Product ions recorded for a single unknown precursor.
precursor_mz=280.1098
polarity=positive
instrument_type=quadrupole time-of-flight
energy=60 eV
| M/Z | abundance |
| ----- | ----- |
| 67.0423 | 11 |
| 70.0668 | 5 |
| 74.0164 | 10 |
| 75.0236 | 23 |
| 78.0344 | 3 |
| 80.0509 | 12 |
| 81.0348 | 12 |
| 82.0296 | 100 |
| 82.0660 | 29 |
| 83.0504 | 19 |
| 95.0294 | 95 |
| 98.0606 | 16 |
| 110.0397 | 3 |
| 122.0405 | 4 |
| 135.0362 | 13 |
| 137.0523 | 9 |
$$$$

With [M+H]+ as the ion type, we get M = 280.1098 - 1.0073 = 279.1025.
formula_candidates=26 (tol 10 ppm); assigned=C13H14FN3O3; error=+2.2 ppm; rdbe=8
How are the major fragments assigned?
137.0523 C7H6FN2+, loss of C6H9NO3
135.0362 C7H4FN2+, loss of C6H11NO3
98.0606 C5H8NO+, loss of C8H7FN2O2
95.0294 C6H4F+, loss of C7H11N3O3
83.0504 C5H7O+, loss of C8H8FN3O2
82.0660 C5H8N+, loss of C8H7FN2O3
78.0344 C5H4N+, loss of C8H11FN2O3
70.0668 C4H8N+, loss of C9H7FN2O3; pyrrolinium (proline/pyrrolidine immonium)
67.0423 C4H5N+, loss of C9H10FN2O3
Annotated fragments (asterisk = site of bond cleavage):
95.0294 *c1ccc(F)cc1
Compound: OCC1CC(O)CN1c1nc(-c2ccc(F)cc2)no1; Formula: C13H14FN3O3
